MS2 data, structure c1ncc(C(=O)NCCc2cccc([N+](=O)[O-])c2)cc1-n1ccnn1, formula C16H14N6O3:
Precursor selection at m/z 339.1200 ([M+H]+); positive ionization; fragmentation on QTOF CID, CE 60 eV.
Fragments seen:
s, > 30 %: 154.0656	146.0588	118.0517	117.0451	104.0621	103.0547	94.0293	91.0546	90.0344	78.0467	78.0343	77.0391
CCS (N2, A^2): 177.4
